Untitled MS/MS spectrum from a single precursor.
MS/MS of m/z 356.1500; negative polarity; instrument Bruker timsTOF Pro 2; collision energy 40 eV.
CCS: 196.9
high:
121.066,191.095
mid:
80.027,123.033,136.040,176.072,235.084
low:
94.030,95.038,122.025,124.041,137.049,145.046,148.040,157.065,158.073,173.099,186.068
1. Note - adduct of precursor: [M-H]-
2. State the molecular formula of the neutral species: C20H23NO5
3. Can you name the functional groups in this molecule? carboxylic acid; amide; benzene ring; piperidine; furan
4. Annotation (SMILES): Cc1ccc(OCc2ccc(C(=O)N3CCCC(C(=O)O)C3)o2)c(C)c1
